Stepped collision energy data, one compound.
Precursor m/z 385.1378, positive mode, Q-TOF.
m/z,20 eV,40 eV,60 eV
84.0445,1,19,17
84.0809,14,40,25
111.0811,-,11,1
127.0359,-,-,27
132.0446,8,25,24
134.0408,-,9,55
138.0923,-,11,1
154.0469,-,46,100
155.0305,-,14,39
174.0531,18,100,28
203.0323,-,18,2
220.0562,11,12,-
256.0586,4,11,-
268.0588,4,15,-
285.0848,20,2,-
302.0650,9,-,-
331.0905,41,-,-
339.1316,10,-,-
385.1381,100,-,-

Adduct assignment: [M+H]+
Product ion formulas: 339.1316 C17H18F3N2O2+, 331.0905 C14H14F3N2O4+, 285.0848 C13H12F3N2O2+, 268.0588 C13H9F3NO2+, 256.0586 C12H9F3NO2+, 203.0323 C9H6F3O2+, 174.0531 C8H7F3N+, 155.0305 C8H5F2O+
Determine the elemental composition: C18H19F3N2O4
Report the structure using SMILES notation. O=C(NC(C(=O)O)c1ccccc1C(F)(F)F)C1CC(=O)N(CC2CC2)C1
